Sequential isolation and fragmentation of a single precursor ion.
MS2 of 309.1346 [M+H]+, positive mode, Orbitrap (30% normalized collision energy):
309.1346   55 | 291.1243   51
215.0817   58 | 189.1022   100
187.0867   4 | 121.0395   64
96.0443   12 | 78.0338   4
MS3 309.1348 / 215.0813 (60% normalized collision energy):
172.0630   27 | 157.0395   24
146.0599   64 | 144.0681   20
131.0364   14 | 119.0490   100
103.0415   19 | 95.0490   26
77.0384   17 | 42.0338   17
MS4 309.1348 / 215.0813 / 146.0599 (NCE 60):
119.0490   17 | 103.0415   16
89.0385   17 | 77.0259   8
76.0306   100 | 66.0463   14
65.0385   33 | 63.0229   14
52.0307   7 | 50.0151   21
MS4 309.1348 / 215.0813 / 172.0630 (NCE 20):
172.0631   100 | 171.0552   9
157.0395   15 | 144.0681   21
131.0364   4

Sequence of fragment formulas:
C17H17N4O2+, minus C5H6N2 gives C12H11N2O2+, minus C2H3O gives C10H8N2O+
Assigned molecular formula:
C17H16N4O2
Structure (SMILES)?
COc1ccc(-c2cc(C(=O)Nc3ccccn3)n(C)n2)cc1
Name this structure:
EiM08-38451
